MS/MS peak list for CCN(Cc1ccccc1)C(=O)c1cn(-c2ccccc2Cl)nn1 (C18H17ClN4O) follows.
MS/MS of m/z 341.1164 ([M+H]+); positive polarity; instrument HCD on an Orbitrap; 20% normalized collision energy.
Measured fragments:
# dominant
91.054, 256.053
# intermediate
180.057, 242.073, 295.100, 341.116
# minor
134.096, 180.021, 186.091
